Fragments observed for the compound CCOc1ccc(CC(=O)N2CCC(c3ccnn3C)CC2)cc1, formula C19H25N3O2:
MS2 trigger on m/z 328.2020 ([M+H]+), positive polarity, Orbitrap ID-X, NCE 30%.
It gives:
[
(84.081 | 13) "C5H10N+"
(107.049 | 7) "C7H7O+"
(135.080 | 33) "C9H11O+"
(166.134 | 100) "C9H16N3+"
(328.202 | 6) "C19H26N3O2+"
]
